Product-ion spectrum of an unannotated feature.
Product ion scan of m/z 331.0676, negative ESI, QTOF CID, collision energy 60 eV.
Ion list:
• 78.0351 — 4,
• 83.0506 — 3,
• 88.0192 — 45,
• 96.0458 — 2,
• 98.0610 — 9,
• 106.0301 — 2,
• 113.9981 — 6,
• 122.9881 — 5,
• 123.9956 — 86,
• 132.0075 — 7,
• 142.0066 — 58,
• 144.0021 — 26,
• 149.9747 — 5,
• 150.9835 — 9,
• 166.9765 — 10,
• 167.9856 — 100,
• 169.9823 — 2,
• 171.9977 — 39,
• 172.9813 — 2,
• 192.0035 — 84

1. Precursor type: [M-H]-
2. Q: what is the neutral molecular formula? C14H15ClF2N2O3
3. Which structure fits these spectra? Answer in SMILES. O=C(CN1CCCCC1=O)Nc1ccc(Cl)c(OC(F)F)c1
4. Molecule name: N-[4-chloro-3-(difluoromethoxy)phenyl]-2-(2-oxopiperidin-1-yl)acetamide
